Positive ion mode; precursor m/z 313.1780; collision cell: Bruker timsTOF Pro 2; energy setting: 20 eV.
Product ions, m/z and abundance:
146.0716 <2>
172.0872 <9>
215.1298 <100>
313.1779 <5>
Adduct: [M+H]+
Candidate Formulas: C16H20N6O (+2.8 ppm), C16H28N2S2 (+4.3 ppm), C15H30ClFOS (+5.5 ppm), C10H25ClN6O3 (+9.8 ppm); 31 CHNOPSFCl formulas within 10 ppm
Formula: C16H20N6O
Fragments: 215.1298 C12H15N4+; 172.0872 C10H10N3+
Name: 2-{4-[(5-ethyl-1,3,4-oxadiazol-2-yl)methyl]-1,4-diazepan-1-yl}pyridine-3-carbonitrile
Smiles: CCc1nnc(CN2CCCN(c3ncccc3C#N)CC2)o1
